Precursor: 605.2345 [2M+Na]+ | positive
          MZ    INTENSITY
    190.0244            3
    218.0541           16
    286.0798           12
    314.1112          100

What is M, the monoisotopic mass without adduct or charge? 291.1219
Which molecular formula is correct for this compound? C14H17N3O4
Fragment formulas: 314.1112 C14H17N3NaO4+, 286.0798 C12H13N3NaO4+, 218.0541 C8H9N3NaO3+
Identify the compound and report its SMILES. CCOC(=O)c1cn(C)nc1NC(=O)c1oc(C)cc1C
Structure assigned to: ethyl 3-(3,5-dimethylfuran-2-amido)-1-methyl-1H-pyrazole-4-carboxylate
MS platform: Bruker timsTOF Pro 2
CE: 60 eV
Collision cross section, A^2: 257.7
